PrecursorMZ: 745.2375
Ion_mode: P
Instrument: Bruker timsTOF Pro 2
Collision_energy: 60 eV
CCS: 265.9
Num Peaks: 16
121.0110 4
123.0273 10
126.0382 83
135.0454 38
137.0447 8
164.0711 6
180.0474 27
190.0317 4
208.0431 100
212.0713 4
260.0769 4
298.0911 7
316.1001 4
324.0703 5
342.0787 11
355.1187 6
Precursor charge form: [2M+H]+. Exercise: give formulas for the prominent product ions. 208.0431 C10H10NO2S+; 180.0474 C9H10NOS+; 135.0454 C8H7O2+; 126.0382 C6H8NS+; 123.0273 C7H7S+. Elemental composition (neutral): C19H20N2O4S. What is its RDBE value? 11. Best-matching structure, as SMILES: CN(Cc1ccc(C(=O)O)cc1)C(=O)C1CC(=O)N(C)C1c1cccs1.
